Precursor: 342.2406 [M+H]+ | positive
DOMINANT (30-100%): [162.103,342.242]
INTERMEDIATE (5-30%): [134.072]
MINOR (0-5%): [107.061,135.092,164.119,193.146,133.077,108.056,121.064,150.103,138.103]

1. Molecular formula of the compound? C18H27N7
2. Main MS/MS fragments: 162.103 C9H12N3+; 134.072 C7H8N3+; 107.061 C6H7N2+
3. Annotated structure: CC(C)c1nc2n(n1)CC(NCc1cnc(N3CCCC3)nc1)CC2
4. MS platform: Bruker timsTOF Pro 2
5. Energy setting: 20/40/60 eV combined
6. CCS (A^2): 182.4
